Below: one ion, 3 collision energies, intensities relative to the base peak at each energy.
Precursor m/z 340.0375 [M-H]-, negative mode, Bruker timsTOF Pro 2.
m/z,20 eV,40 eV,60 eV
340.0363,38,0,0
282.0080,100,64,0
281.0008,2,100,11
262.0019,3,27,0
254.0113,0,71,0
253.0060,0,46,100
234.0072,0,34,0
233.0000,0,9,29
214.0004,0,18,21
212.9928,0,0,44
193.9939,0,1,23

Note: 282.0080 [C12H5F3N2OS-] is the top peak at low CE, replaced by 253.0060 [C11H4F3N2S-] once the energy is high.
1. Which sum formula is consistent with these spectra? C14H10F3N3O2S
2. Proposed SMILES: NC(=O)CSc1nc(-c2ccc(C)o2)cc(C(F)(F)F)c1C#N
